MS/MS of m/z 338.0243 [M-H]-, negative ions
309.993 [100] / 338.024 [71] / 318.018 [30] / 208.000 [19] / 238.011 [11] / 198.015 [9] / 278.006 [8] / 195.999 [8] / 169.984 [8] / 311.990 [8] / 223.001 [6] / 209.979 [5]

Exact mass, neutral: 339.0308. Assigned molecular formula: C13H13ClF3NO2S. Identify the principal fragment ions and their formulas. 318.018 C13H11ClF2NO2S-, 309.993 C11H8ClF3NO2S-, 278.006 C13H9ClNO2S-, 208.000 C10H7ClNS-, 198.015 C9H9ClNS-. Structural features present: amide; thioether; benzene ring; trifluoromethyl; aryl chloride. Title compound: N-(6-chloro-3,4-dihydro-2H-1-benzothiopyran-4-yl)-2-(2,2,2-trifluoroethoxy)acetamide. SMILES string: O=C(COCC(F)(F)F)NC1CCSc2ccc(Cl)cc21. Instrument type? Bruker timsTOF Pro 2. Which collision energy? 20 eV. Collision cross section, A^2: 170.6.
